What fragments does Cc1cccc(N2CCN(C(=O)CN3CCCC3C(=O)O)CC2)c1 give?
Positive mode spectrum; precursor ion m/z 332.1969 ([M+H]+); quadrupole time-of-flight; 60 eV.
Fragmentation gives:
(100.076 1000)
(70.065 705)
(128.071 222)
(82.065 182)
(84.081 129)
(134.097 68)
(83.073 48)
(110.060 30)
(119.073 27)
(118.065 22)
Ion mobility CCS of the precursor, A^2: 186.4
